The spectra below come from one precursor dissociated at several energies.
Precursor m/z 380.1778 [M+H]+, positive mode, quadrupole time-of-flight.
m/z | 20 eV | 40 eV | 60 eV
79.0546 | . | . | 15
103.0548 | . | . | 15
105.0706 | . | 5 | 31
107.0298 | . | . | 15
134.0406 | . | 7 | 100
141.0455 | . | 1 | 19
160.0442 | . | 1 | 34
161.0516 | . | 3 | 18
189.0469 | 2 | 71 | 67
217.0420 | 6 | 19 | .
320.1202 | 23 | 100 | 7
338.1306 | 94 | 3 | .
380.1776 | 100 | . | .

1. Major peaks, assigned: 338.1306 C19H17FN3O2+; 320.1202 C19H15FN3O+; 217.0420 C11H6FN2O2+; 189.0469 C10H6FN2O+; 161.0516 C9H6FN2+; 160.0442 C9H5FN2+; 79.0546 C6H7+
2. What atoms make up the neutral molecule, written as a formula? C22H22FN3O2
3. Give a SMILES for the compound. CCc1ccc(N(C(=O)c2nn(-c3ccc(F)cc3)ccc2=O)C(C)C)cc1
